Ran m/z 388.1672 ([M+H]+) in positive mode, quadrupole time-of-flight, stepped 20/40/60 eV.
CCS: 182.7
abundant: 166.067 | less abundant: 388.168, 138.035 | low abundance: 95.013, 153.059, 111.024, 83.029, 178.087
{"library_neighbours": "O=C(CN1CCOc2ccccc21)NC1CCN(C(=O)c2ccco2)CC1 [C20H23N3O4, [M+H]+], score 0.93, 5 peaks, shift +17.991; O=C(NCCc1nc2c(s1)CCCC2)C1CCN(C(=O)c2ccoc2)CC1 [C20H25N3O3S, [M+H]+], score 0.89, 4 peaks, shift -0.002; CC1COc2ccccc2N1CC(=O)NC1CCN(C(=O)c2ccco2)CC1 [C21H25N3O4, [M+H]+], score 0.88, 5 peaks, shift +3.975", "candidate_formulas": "C20H22FN3O4 (+1.3 ppm), C11H21F4N9S (+5.8 ppm), C25H22FNO2 (-9.1 ppm), C10H26FN9O2S2 (-9.2 ppm); 98 CHNOPSFCl formulas within 10 ppm", "formula": "C20H22FN3O4", "fragments": "166.067 C9H9FNO+, 138.035 C7H5FNO+, 95.013 C5H3O2+", "smiles": "c12ccc(F)cc1OCCN2CC(=O)NC1CCN(C(=O)c2ccco2)CC1", "name": "2-(7-fluoro-3,4-dihydro-2H-1,4-benzoxazin-4-yl)-N-[1-(furan-2-carbonyl)piperidin-4-yl]acetamide"}
